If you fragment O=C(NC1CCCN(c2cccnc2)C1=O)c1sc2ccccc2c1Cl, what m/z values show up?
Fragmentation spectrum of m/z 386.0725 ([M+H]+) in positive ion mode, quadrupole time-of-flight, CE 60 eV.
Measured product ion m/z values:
78.035/0.05 <C5H4N+>|79.043/0.06 <C5H5N+>|94.054/0.08 <C5H6N2+>|96.045/0.04 <C5H6NO+>|105.046/0.09|107.061/0.09|119.061/0.07 <C7H7N2+>|121.040/0.12 <C6H5N2O+>|123.000/0.11|131.061/0.03 <C8H7N2+>|132.004/0.05 <C8H4S+>|132.069/0.06 <C8H8N2+>|145.077/0.03|147.092/0.30 <C9H11N2+>|162.067/0.03 <C8H8N3O+>|166.972/0.53 <C8H4ClS+>|180.988/0.03|190.098/0.03 <C10H12N3O+>|193.983/0.03 <C9H5ClNS+>|194.967/1.00 <C9H4ClOS+>
CCS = 194.1
